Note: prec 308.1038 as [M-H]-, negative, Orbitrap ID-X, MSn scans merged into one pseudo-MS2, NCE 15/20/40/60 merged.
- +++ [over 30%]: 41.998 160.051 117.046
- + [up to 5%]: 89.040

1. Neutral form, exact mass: 309.1113
2. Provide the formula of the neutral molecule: C17H15N3O3
3. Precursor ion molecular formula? C17H14N3O3-
4. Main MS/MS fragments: 160.051 C8H6N3O-, 117.046 C7H5N2-, 41.998 CNO-
5. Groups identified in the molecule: carboxylic acid; amide; benzene ring; pyridine; pyrazole
6. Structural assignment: C(NC(=O)c1cnn2ccccc12)C(C(=O)O)c1ccccc1
